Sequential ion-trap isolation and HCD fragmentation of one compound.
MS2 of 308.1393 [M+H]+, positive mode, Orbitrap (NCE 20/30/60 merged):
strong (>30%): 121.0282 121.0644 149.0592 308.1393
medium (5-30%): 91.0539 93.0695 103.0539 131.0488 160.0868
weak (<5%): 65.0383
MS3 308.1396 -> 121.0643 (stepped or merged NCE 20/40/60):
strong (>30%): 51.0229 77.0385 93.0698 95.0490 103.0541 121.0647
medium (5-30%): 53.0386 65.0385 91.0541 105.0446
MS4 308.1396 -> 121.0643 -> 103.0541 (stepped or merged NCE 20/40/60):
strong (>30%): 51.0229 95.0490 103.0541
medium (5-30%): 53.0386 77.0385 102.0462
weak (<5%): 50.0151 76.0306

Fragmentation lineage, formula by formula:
C18H18N3O2+ -(C10H9N3O)-> C8H9O+ -(H2O)-> C8H7+
{"formula": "C18H17N3O2", "smiles": "CCOc1ccccc1C(=O)Nc1ccc(-c2ccn[nH]2)cc1"}
